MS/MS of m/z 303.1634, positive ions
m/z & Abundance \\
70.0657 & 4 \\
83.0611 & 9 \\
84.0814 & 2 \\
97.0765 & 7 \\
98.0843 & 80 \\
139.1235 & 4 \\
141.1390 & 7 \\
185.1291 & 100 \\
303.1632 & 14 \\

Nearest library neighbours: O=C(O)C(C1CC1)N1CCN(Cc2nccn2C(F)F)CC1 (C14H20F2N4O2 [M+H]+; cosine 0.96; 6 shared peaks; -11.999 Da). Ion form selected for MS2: [M+H]+. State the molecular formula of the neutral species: C13H20F2N4O2. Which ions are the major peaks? 185.1291 C9H17N2O2+; 141.1390 C8H17N2+; 139.1235 C8H15N2+; 98.0843 C5H10N2+; 97.0765 C5H9N2+; 83.0611 C4H7N2+; 70.0657 C4H8N+. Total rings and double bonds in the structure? 5. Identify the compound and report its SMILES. C(F)(F)n1ccnc1CN1CCN(C(CC)C(=O)O)CC1. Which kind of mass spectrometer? Bruker timsTOF Pro 2. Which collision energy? 20/40/60 eV combined. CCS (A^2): 167.2.
